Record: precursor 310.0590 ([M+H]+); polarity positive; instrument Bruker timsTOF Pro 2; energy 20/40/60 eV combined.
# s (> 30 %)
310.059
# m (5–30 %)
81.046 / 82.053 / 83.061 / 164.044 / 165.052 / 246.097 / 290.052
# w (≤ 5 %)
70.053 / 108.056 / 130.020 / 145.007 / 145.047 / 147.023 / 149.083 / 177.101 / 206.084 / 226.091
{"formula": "C9H10F3N5O2S", "smiles": "Cn1cnc(S(=O)(=O)Nc2cn(C)nc2C(F)(F)F)c1"}
